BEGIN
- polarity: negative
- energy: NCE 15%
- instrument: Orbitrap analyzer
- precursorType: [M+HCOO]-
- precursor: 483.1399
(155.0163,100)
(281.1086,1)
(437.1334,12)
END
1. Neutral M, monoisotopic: 438.1413
2. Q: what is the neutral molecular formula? C24H23FN2O3S
3. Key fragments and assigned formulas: 437.1334 C24H22FN2O3S-
4. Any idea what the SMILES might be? c1(C)ccc(S(=O)(=O)N2CCCc3cc(NC(=O)Cc4ccc(F)cc4)ccc32)cc1
5. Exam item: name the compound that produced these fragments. 2-(4-fluorophenyl)-N-[1-(4-methylbenzenesulfonyl)-1,2,3,4-tetrahydroquinolin-6-yl]acetamide
